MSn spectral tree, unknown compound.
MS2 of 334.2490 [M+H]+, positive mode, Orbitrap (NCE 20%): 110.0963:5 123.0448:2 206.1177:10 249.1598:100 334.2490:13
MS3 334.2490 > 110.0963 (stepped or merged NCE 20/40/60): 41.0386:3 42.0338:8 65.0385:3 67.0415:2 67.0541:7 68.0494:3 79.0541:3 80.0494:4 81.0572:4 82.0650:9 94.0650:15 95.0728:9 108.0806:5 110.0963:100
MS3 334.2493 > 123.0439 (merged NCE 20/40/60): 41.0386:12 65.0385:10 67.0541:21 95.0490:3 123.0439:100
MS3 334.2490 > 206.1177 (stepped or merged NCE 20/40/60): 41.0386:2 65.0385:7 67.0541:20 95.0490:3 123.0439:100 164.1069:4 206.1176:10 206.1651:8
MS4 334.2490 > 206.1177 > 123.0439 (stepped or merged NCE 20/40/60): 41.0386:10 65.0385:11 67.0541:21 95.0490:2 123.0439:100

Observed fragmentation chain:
C19H32N3O2+ -(C12H20N2O2)-> C7H12N+
C19H32N3O2+ -(C12H25N3)-> C7H7O2+
C19H32N3O2+ -(C7H16N2)-> C12H16NO2+ -(C5H9N)-> C7H7O2+
Formula: C19H31N3O2
Smiles: Cc1cc(C)c(C(=O)NCC2(N3CCCCC3)CCN(C)CC2)o1
